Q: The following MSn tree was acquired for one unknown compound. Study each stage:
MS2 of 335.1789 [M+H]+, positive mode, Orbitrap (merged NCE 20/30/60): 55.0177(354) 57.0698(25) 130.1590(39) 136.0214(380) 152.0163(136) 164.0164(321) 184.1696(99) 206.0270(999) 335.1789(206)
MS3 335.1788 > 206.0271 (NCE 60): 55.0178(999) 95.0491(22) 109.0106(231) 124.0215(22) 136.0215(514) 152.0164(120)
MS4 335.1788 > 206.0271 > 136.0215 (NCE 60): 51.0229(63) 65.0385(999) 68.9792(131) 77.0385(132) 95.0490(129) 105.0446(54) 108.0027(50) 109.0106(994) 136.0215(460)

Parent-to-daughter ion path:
C18H27N2O2S+ -(C8H19N)-> C10H8NO2S+ -(C3H2O2)-> C7H6NS+
Based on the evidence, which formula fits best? C18H26N2O2S
Structure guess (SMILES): CCCCN(CCCC)C(=O)CCn1c(=O)sc2ccccc21
